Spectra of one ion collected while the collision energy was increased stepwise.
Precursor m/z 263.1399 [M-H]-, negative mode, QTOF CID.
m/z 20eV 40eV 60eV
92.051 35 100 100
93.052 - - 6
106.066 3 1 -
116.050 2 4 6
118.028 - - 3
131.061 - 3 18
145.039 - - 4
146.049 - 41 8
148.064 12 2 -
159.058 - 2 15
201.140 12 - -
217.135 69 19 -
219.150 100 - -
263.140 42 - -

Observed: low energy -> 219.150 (C13H19N2O-) base peak; high energy -> 92.051 (C6H6N-) base peak.
For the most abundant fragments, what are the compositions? 219.150 C13H19N2O-; 217.135 C13H17N2O-; 201.140 C13H17N2-; 159.058 C9H7N2O-; 148.064 C8H8N2O-; 146.049 C8H6N2O-; 131.061 C8H7N2-; 92.051 C6H6N-. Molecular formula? C14H20N2O3. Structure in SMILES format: Cc1ccc(C(=O)N(CC(=O)O)CC(C)(C)C)cn1.
